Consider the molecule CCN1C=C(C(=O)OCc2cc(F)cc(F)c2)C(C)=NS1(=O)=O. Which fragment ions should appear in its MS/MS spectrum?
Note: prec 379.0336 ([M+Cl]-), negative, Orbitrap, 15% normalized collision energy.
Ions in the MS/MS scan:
        Mass       I(rel)   assignment
======================================
      61.988          100
     173.038           12
     174.955           16
     217.028           53
     343.056           22 C14H13F2N2O4S-
